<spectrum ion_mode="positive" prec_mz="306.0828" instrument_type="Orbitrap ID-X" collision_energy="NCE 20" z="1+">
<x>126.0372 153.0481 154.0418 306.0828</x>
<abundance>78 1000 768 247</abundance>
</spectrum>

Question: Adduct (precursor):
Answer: [M+H]+
Question: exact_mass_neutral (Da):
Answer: 305.0753
Question: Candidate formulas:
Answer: C9H15ClF3N3O3 (+0.4 ppm), C15H16ClN3S (+0.6 ppm), C8H15F3N3O4P (+1.0 ppm), C13H18ClFNO2P (+2.5 ppm), C11H14F2N3O3P (+4.7 ppm); 25 CHNOPSFCl formulas within 5 ppm
Question: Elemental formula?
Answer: C15H16ClN3S
Question: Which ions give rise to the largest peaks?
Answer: 154.0418 C8H9ClN+, 153.0481 C7H9N2S+, 126.0372 C6H8NS+
Question: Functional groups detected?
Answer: benzene ring, thiazole, aryl chloride
Question: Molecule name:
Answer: 4,5,6,7-tetrahydro-1,3-benzothiazol-2(3H)-one [1-(4-chlorophenyl)ethylidene]hydrazone
Question: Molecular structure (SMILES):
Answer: c1(NN=C(C)c2ccc(Cl)cc2)nc2c(s1)CCCC2
